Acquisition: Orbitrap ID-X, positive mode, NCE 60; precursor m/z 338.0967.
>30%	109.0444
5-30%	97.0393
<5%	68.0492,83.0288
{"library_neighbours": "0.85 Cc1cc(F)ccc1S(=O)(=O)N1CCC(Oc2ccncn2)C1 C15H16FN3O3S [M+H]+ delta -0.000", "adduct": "[M+H]+", "candidate_formulas": "C15H16FN3O3S (-0.6 ppm), C12H14F3N3O5 (+2.6 ppm), C18H15N3O2S (+2.7 ppm); 42 CHNOPSFCl formulas within 5 ppm", "formula": "C15H16FN3O3S", "precursor_ion": "C15H17FN3O3S+", "fragments": "109.0444 C7H6F+; 97.0393 C4H5N2O+", "diagnostic_ions": "109.0444 = fluorobenzyl", "groups": "sulfonamide, benzene ring, pyrrolidine, aryl fluoride", "smiles": "O=S(=O)(Cc1cccc(F)c1)N1CCC(Oc2cccnn2)C1"}
